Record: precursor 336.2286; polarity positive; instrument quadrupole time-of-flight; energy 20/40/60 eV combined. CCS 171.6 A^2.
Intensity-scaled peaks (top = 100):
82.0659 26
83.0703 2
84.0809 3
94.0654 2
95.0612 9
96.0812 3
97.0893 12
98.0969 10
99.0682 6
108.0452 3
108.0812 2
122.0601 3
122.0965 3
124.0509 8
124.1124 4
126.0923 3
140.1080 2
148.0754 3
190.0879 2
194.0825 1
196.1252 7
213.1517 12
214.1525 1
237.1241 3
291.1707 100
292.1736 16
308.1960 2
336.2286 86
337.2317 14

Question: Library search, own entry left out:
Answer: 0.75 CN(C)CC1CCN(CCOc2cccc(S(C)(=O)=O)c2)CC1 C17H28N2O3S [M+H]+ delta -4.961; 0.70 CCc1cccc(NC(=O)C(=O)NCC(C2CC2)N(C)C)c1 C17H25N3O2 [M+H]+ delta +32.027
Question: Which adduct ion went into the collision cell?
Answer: [M+H]+
Question: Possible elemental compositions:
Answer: C18H29N3O3 (+1.3 ppm), C17H34ClNO3 (-4.2 ppm), C12H30N7O2P (+4.4 ppm), C16H28F3N3O (+8.6 ppm); 16 CHNOPSFCl formulas within 10 ppm
Question: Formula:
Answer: C18H29N3O3
Question: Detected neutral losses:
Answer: C2H7N (dimethylamine or ethylamine) to 291.1707
Question: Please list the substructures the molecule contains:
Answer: amide; alcohol; tertiary amine; benzene ring; pyrrolidine
Question: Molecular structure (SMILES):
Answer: CC(=O)Nc1ccc(OCC(O)CN2CCC(C)(N(C)C)C2)cc1
